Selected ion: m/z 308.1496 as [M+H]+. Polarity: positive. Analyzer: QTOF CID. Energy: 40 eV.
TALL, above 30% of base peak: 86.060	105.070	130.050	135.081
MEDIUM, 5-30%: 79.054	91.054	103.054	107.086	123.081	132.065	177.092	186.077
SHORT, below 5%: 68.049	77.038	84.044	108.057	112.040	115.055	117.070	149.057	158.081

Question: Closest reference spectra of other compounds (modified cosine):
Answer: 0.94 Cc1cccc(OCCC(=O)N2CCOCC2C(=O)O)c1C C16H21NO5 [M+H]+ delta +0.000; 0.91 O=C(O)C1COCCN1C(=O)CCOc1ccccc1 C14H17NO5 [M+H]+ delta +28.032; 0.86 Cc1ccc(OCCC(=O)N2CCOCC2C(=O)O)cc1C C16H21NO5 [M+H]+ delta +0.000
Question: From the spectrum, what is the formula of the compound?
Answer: C16H21NO5
Question: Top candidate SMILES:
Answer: O=C(O)C1COCCN1C(=O)CCOc1cc(C)cc(C)c1
